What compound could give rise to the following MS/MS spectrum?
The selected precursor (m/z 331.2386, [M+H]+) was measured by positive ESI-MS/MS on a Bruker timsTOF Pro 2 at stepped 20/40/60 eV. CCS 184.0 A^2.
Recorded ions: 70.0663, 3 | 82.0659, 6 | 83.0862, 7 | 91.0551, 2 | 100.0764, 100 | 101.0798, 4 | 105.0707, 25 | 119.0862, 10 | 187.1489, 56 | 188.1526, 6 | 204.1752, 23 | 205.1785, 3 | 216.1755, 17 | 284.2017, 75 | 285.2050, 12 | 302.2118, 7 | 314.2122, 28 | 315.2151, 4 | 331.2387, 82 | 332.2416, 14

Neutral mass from [M+H]+: 331.2386 - 1.0073 = 330.2313 Da.
Within 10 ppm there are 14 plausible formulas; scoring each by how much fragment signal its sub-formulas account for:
C17H31FN2O3 -1.7 ppm, 57%
C20H30N2O2 +1.8 ppm, 90%
C10H28F2N8O2 +3.0 ppm, 35%
C13H27FN8O +6.5 ppm, 89%
C16H26N8 +9.9 ppm, 38%
Equal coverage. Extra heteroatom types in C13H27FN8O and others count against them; C20H30N2O2 stands (+1.8 ppm, RDBE 7).
MS2 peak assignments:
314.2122 C20H28NO2+, loss of ammonia (H3N)
284.2017 C19H26NO+, loss of CH5NO
216.1755 C15H22N+, loss of C5H9NO2
204.1752 C14H22N+, loss of C6H9NO2
187.1489 C14H19+, loss of C6H12N2O2
105.0707 C8H9+, loss of C12H22N2O2
100.0764 C5H10NO+, loss of C15H21NO
Spectrum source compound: NC1(C(=O)NCCc2ccc(C3CCCCC3)cc2)CCOCC1, C20H30N2O2.
